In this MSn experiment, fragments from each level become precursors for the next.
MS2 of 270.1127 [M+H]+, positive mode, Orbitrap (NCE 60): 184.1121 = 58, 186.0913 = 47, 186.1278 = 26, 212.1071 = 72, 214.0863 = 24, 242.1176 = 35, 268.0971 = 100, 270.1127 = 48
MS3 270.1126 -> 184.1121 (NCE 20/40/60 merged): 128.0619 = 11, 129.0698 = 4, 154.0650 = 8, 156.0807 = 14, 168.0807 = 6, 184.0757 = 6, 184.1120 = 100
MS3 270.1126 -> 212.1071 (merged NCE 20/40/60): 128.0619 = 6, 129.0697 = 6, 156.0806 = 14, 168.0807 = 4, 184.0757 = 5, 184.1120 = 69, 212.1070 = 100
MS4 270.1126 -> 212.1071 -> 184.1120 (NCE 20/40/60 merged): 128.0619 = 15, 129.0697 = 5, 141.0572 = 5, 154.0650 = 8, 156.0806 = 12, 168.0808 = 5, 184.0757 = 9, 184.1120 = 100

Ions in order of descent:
C16H16NO3+ -(C3H2O3)-> C13H14N+
C16H16NO3+ -(C2H2O2)-> C14H14NO+ -(CO)-> C13H14N+
Molecular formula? C16H15NO3
What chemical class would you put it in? Phenylpropanoids and polyketides > Coumarins and derivatives
SMILES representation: O=Cc1cc2cc3c4c(c2oc1=O)CCCN4CCC3
